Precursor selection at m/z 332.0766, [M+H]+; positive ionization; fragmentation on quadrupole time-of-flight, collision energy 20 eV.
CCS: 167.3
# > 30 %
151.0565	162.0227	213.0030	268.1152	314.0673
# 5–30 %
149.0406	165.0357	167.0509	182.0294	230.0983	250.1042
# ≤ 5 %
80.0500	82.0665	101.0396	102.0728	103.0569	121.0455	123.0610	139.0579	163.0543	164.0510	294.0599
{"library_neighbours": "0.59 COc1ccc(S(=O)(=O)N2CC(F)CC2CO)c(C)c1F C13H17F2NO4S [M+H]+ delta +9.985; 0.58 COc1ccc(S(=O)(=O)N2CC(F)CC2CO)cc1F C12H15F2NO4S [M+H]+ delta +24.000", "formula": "C14H15F2NO4S", "groups": "alcohol, sulfonamide, benzene ring, pyrrolidine, furan, aryl fluoride", "name": "{4-fluoro-1-[(5-fluoro-3-methyl-1-benzofuran-2-yl)sulfonyl]pyrrolidin-2-yl}methanol", "smiles": "Cc1c(S(=O)(=O)N2CC(F)CC2CO)oc2ccc(F)cc12"}
